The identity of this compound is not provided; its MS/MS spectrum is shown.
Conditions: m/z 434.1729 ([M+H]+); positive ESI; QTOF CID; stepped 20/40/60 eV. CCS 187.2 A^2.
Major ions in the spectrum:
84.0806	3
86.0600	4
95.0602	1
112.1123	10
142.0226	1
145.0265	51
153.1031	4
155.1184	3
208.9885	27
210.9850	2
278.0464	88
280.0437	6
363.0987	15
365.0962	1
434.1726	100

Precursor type [M+H]+; M(neutral) = 434.1729 - 1.0073 = 433.1656 Da.
10 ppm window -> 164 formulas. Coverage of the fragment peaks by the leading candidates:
C14H32N3O8PS +2.0 ppm, 96%
C19H26F3N3O3S +2.1 ppm, 96%
C17H29ClN5O4P +2.4 ppm, 96%
Fragment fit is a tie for C19H26F3N3O3S and C14H32N3O8PS. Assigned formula C19H26F3N3O3S (+2.1 ppm, RDBE 7).
Product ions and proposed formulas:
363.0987 C15H18F3N2O3S+, loss of pyrrolidine (C4H9N)
278.0464 C11H11F3NO2S+, loss of C8H16N2O
208.9885 C7H4F3O2S+, loss of C12H23N3O
145.0265 C7H4F3+, loss of C12H23N3O3S
112.1123 C7H14N+, loss of C12H13F3N2O3S
86.0600 C4H8NO+, loss of C15H19F3N2O2S
For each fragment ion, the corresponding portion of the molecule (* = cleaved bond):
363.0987 *CC(C)NC(=O)C1CCCN1S(=O)(=O)c1ccccc1C(F)(F)F
278.0464 *C1CCCN1S(=O)(=O)c1ccccc1C(F)(F)F
208.9885 *S(=O)(=O)c1ccccc1C(F)(F)F
145.0265 *c1ccccc1C(F)(F)F
Candidate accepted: CC(CN1CCCC1)NC(=O)C1CCCN1S(=O)(=O)c1ccccc1C(F)(F)F, C19H26F3N3O3S.
